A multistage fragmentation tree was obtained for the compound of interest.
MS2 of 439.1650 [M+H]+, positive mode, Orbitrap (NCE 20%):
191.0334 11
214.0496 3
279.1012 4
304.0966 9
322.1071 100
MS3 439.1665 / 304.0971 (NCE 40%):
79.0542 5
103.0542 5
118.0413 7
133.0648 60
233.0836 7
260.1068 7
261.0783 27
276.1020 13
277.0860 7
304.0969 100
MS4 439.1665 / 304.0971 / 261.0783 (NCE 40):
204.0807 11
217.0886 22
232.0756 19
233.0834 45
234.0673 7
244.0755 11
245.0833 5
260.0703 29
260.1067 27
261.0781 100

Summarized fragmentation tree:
C27H23N2O4+, minus C8H9NO gives C19H14NO3+, minus C2H3O gives C17H11NO2+
Q: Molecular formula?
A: C27H22N2O4
Q: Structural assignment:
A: COc1ccc(C(CNC(=O)c2cc3ccccc3oc2=O)c2c[nH]c3ccccc23)cc1
